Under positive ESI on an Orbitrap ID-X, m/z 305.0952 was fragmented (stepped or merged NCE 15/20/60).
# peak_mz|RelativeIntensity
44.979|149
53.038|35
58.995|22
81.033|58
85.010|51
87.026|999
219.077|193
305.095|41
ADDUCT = [M+H]+
FORMULA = C15H16N2O3S
SMILES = O=C(NCc1ccco1)c1ccnc(OC2CCSC2)c1
